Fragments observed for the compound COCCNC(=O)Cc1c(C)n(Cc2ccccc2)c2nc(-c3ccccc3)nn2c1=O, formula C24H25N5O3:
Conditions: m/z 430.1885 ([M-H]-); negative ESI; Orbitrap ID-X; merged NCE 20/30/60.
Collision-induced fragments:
<158.0598, 59>, <159.0673, 14>, <169.0521, 11>, <238.0858, 6>, <247.0989, 3>, <249.1140, 100>, <339.1329, 20> [C17H17N5O3-], <430.1886, 19> [C24H24N5O3-]
